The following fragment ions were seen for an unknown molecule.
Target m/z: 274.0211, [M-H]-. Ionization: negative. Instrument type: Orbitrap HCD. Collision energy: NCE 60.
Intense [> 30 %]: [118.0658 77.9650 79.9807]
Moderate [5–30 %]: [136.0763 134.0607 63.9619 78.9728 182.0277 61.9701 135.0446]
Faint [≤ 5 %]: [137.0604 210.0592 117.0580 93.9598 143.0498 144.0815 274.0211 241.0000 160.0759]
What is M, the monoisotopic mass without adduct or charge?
275.0286
Precursor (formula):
C10H12NO4S2-
Fragment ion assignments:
210.0592 C10H12NO2S-, 182.0277 C8H8NO2S-, 79.9807 H2NO2S-, 78.9728 HNO2S-, 77.9650 NO2S-, 63.9619 O2S-, 61.9701 NOS-
Suggest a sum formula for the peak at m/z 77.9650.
NO2S-
Losses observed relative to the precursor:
O2S (sulfur dioxide) to 210.0592
Write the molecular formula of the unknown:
C10H13NO4S2
What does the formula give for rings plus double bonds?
5
Class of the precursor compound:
Thiochromanes
Groups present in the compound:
sulfone, sulfonamide, benzene ring
Which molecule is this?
meticrane
SMILES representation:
Cc1cc2c(cc1S(N)(=O)=O)S(=O)(=O)CCC2
